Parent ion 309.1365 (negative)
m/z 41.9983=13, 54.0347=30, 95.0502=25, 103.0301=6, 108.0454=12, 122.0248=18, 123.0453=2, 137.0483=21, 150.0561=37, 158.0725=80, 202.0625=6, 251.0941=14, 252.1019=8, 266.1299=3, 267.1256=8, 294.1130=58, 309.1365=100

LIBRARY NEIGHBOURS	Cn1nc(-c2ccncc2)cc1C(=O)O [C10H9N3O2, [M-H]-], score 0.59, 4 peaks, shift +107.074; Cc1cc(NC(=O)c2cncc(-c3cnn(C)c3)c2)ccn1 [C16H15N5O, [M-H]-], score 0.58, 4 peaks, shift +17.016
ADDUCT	[M-H]-
FORMULA	C17H18N4O2
FRAGMENTS	294.1130 C16H14N4O2-; 251.0941 C14H11N4O-; 158.0725 C9H8N3-; 150.0561 C8H8NO2-; 137.0483 C7H7NO2-; 122.0248 C6H4NO2-; 95.0502 C6H7O-; 41.9983 CNO-
SMILES	Cc1cc(C(=O)NCc2cc(-c3ccncc3)nn2C)c(C)o1
INSTRUMENT	Orbitrap ID-X
COLLISION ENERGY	30% (normalized)
